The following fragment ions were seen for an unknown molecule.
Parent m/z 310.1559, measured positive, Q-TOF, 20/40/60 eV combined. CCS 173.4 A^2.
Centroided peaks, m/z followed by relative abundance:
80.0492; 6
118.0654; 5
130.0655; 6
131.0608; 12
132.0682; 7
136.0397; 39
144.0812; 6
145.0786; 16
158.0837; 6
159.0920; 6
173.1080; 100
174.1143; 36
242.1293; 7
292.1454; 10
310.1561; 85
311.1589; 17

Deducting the [M+H]+ adduct from the precursor gives 310.1559 - 1.0073 = 309.1486 Da.
26 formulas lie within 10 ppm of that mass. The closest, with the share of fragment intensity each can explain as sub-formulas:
C15H20FN3O3 -0.8 ppm, 73%
C10H21ClFN7O +2.0 ppm, 68%
C18H19N3O2 +2.9 ppm, 75%
C13H20ClN7 +5.7 ppm, 64%
C15H23N3O2S -8.0 ppm, 69%
In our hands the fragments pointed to C18H19N3O2: +2.9 ppm, RDBE 11.
Fragment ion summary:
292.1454 C18H18N3O+, loss of water (H2O)
242.1293 C14H16N3O+, loss of C4H4O
173.1080 C11H13N2+, loss of C7H7NO2
136.0397 C7H6NO2+, loss of C11H14N2
131.0608 C8H7N2+, loss of C10H13NO2
The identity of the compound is O=C(c1coc(C2CC2)n1)N1CCN(C2CC2)c2ccccc21, formula C18H19N3O2.
